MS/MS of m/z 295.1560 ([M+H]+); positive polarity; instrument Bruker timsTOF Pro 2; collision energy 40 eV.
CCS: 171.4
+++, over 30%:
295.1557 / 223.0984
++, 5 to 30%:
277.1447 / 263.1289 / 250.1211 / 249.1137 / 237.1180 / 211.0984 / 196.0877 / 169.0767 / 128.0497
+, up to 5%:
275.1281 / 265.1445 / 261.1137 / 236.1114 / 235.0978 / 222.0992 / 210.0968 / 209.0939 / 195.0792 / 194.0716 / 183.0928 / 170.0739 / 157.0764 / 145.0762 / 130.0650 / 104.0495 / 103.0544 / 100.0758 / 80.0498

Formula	C17H18N4O
Smiles	c1ccc(-c2cc(N3CCC(CO)C3)n3nccc3n2)cc1
Name	(1-{5-phenylpyrazolo[1,5-a]pyrimidin-7-yl}pyrrolidin-3-yl)methanol
